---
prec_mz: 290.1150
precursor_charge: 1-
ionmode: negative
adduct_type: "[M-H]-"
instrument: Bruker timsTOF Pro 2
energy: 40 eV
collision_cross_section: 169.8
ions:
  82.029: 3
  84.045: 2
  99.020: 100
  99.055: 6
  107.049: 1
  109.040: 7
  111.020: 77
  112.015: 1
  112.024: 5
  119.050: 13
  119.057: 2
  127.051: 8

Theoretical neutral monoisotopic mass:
291.1219
Assign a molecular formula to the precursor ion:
C14H16N3O4-
Label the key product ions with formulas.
119.050 C8H7O-, 111.020 C4H3N2O2-, 99.020 C3H3N2O2-
The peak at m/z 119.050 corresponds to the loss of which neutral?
C6H9N3O3
Which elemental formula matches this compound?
C14H17N3O4
Q: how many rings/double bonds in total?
8
Predicted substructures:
amide; imide; urea; furan
Putative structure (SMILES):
C(CC1NC(=O)NC1=O)C(=O)NC1CCCc2occc21
